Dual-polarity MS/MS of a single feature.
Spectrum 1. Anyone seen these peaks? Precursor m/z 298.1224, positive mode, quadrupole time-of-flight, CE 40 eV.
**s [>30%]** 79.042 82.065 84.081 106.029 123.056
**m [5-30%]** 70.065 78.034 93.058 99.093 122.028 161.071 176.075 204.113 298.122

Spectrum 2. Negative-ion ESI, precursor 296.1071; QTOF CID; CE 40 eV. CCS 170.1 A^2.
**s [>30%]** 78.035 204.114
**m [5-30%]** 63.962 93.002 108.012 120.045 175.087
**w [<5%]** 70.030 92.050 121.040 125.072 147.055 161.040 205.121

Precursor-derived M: 297.1151 from 298.1224 as [M+H]+, 297.1144 from 296.1071 as [M-H]-.
FORMULA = C13H19N3O3S
FRAGMENTS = from the [M+H]+ precursor, 123.056 C6H7N2O+, 106.029 C6H4NO+, 84.081 C5H10N+, 82.065 C5H8N+, 79.042 C5H5N+
SMILES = CCS(=O)(=O)N1CCC(NC(=O)c2ccncc2)CC1
